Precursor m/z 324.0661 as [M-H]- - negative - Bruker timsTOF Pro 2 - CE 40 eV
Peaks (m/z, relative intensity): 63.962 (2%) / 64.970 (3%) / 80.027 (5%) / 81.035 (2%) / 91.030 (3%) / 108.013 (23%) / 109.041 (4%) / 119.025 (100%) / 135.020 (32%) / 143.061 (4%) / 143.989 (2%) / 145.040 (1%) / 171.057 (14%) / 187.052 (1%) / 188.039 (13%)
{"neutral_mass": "325.0732", "formula": "C13H15N3O5S", "fragments": "135.020 C6H3N2O2-; 119.025 C6H3N2O-; 108.013 C2H6NO2S-", "groups": "amide; sulfonamide; pyridine; furan", "smiles": "Cc1oc(S(=O)(=O)N(C)C)cc1C(=O)Nc1ccncc1O"}
